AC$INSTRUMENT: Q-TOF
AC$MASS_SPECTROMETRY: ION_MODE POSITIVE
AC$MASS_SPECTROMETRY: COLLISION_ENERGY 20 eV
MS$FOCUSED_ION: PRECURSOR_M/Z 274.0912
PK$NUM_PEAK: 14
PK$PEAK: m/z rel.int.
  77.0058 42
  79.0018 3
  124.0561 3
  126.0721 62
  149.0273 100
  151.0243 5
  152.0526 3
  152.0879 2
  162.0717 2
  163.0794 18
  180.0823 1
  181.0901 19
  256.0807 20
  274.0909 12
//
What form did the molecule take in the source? [M+H]+
Anyone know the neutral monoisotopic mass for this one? 273.0835
Any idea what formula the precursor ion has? C12H17FNO3S+
Major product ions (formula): 256.0807 C12H15FNO2S+, 149.0273 C5H9O3S+, 126.0721 C7H9FN+, 124.0561 C7H7FN+, 77.0058 C2H5OS+
Fragment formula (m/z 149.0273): C5H9O3S+
What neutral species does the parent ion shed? H2O (water) to 256.0807
Best-fit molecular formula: C12H16FNO3S
Sum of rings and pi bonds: 5
Substructures: amide; benzene ring; aryl fluoride
Assigned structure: c1cc(C)c(NC(=O)C(C)S(=O)(=O)CC)cc1F
State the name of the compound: 2-(ethanesulfonyl)-N-(5-fluoro-2-methylphenyl)propanamide
